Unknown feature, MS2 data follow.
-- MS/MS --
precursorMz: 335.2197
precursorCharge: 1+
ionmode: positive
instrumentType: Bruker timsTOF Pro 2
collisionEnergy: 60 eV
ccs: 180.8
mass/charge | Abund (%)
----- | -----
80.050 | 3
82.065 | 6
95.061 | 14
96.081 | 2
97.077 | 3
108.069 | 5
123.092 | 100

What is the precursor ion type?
[M+H]+
What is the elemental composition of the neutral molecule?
C16H26N6O2
Molecular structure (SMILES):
C1(OC)CC(c2n[nH]c(=O)n2CC)N(Cc2cn(C)nc2CC)C1
